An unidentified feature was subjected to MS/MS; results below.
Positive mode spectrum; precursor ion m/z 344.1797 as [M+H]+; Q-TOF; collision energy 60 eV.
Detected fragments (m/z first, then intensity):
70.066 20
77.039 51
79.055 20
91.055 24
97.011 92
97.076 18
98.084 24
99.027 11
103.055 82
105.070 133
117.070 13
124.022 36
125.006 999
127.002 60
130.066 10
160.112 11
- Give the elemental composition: C19H25N3OS
- Any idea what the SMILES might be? Cc1ccc(C(=O)NC(CN2CCN(C)CC2)c2ccccc2)s1
- Exam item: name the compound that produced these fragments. 5-methyl-N-[2-(4-methylpiperazin-1-yl)-1-phenylethyl]thiophene-2-carboxamide
